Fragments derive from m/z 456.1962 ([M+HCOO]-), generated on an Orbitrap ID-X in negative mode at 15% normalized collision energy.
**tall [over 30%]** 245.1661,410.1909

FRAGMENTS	410.1909 C23H28N3O2S-; 245.1661 C15H21N2O-
NEUTRAL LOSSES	CH2O2 (formic acid from the adduct) to 410.1909
FORMULA	C23H29N3O2S
RDBE	11
SMILES	CSc1cccc(NC(=O)N2CCCC(C)(C(=O)NCc3ccc(C)cc3)C2)c1
NAME	3-METHYL-N3-[(4-METHYLPHENYL)METHYL]-N1-[3-(METHYLSULFANYL)PHENYL]PIPERIDINE-1,3-DICARBOXAMIDE
